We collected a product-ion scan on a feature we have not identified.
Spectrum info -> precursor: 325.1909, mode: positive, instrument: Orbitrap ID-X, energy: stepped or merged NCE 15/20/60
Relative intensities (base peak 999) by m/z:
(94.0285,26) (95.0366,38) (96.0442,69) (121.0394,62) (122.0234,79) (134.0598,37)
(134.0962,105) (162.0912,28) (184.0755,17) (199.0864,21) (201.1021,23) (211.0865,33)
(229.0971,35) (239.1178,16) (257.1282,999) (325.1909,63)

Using [M+H]+, the arithmetic 325.1909 - 1.0073 gives 324.1836 Da for M.
Formula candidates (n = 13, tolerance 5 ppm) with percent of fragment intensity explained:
C20H24N2O2 -0.5 ppm, 100%
C10H22F2N8O2 +0.8 ppm, 77%
C11H26FN6O2P -0.8 ppm, 79%
Fragments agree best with C20H24N2O2, which has 10 rings plus double bonds and a -0.5 ppm error.
Interpretation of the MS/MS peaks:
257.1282 C15H17N2O2+, loss of C5H8
134.0962 C9H12N+, loss of C11H13NO2
122.0234 C6H4NO2+, loss of C14H21N
96.0442 C5H6NO+, loss of C15H19NO
95.0366 C5H5NO+, loss of C15H20NO
It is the C20H24N2O2 compound drawn as CCN(C(=O)c1ccnc(OC2CCCC2)c1)c1ccccc1C.
